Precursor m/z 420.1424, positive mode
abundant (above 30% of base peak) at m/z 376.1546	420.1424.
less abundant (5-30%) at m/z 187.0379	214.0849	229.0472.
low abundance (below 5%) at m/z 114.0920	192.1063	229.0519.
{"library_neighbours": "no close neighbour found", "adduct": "[M+Na]+", "candidate_formulas": "C15H23N7O4S (-0.1 ppm), C22H23NO6 (+1.6 ppm), C11H26ClF2N5O6 (-2.0 ppm), C16H24N5O5P (+4.2 ppm), C9H23ClF3N9O3 (-8.2 ppm); 107 CHNOPSFCl formulas within 10 ppm", "formula": "C22H23NO6", "precursor_ion": "C22H23NNaO6+", "fragments": "376.1546 C21H23NNaO4+, 229.0472 C11H10NaO4+, 214.0849 C11H13NNaO2+", "groups": "carboxylic acid, amide, methoxy, benzene ring", "smiles": "COc1cc2c(cc1OC)C(CC(=O)O)N(C(=O)c1ccc3c(c1)CCO3)CC2", "name": "2-[2-(2,3-dihydro-1-benzofuran-5-carbonyl)-6,7-dimethoxy-1,2,3,4-tetrahydroisoquinolin-1-yl]acetic acid", "instrument": "Bruker timsTOF Pro 2", "collision_energy": "20 eV", "ccs": "210.6"}
